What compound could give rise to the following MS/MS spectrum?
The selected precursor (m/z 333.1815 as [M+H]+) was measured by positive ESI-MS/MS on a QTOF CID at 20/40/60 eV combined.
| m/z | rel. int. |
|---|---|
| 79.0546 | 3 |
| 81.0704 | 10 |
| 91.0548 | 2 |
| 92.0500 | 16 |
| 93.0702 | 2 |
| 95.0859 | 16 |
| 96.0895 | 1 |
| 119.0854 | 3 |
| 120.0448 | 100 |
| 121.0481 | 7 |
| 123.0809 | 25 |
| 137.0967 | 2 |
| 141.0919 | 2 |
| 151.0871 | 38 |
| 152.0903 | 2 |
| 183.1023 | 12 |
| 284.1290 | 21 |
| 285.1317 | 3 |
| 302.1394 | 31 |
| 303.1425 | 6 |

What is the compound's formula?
C18H24N2O4
Does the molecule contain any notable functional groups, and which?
carboxylic acid; amide; benzene ring
Which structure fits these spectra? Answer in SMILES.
CNC(=O)c1ccccc1NC(=O)CC1(CC(=O)O)CCCCC1
